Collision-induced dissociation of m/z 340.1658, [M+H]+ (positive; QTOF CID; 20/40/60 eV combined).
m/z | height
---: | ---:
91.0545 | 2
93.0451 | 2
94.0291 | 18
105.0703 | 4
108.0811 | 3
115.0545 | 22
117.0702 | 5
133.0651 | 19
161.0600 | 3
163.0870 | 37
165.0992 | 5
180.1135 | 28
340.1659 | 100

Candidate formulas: C19H21N3O3 (+0.7 ppm), C12H21N9OS (-1.3 ppm), C17H26NO4P (-4.2 ppm); 46 CHNOPSFCl formulas within 10 ppm. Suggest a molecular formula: C19H21N3O3. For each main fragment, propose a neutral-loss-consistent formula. 180.1135 C9H14N3O+; 163.0870 C9H11N2O+; 115.0545 C9H7+. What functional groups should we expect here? carboxylic acid, amide, benzene ring, pyrimidine. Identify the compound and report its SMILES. Cc1nc(C(C)C)ncc1C(=O)NC1CC(C(=O)O)c2ccccc21.
